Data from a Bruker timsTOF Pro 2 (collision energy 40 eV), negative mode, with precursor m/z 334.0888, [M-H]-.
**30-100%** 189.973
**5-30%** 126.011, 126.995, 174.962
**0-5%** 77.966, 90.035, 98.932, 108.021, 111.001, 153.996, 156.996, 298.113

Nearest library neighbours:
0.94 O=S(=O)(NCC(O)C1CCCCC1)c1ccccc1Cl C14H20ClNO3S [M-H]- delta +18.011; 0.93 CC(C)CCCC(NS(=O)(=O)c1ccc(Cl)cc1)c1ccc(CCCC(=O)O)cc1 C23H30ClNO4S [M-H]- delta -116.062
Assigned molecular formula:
C14H22ClNO4S
2D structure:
CC(C)(C)C(O)CC(CO)NS(=O)(=O)c1ccccc1Cl
Name:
2-chloro-N-(1,4-dihydroxy-5,5-dimethylhexan-2-yl)benzene-1-sulfonamide
